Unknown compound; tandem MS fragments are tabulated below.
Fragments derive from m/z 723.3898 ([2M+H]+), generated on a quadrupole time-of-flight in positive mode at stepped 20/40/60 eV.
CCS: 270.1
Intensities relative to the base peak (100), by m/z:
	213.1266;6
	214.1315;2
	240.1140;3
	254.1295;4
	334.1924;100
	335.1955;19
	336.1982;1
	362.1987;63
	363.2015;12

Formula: C21H23N5O
Rdbe: 13
Groups: amide, benzene ring, imidazole, alkyne
Smiles: C#CCCC1(CCC(=O)Nc2ccc(-c3ncc4n3CCCC4)cc2)N=N1
